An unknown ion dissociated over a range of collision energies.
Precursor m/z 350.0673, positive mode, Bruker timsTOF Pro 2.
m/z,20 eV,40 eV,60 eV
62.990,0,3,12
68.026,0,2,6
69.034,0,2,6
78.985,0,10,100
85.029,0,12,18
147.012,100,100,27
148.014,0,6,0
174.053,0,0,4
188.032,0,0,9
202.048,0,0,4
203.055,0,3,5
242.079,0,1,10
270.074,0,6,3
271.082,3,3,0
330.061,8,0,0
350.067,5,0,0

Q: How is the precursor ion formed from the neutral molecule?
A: [M+H]+
Q: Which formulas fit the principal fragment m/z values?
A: 242.079 C12H11F3NO+, 78.985 CH3O2S+, 62.990 CH3OS+
Q: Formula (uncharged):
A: C14H14F3NO4S
Q: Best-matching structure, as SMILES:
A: CS(=O)(=O)C1(C(=O)N2CCOc3ccc(C(F)(F)F)cc32)CC1
Q: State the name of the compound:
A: 4-(1-methanesulfonylcyclopropanecarbonyl)-6-(trifluoromethyl)-3,4-dihydro-2H-1,4-benzoxazine
